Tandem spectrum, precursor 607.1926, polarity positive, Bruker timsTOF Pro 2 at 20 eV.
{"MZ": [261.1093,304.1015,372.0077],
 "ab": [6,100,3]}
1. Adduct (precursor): [2M+H]+
2. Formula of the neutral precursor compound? C16H17NO3S
3. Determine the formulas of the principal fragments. 304.1015 C16H18NO3S+
